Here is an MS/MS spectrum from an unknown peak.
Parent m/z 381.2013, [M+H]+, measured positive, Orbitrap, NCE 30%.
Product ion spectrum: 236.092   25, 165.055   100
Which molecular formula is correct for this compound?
C19H28N2O6
What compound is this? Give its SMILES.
COC(=O)C(CC(C)C)NC(=O)CCNC(=O)c1ccc(OC)c(OC)c1
Library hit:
methyl N-)(3,4-dimethoxyphenyl)carbonyl(-beta-alanylleucinate
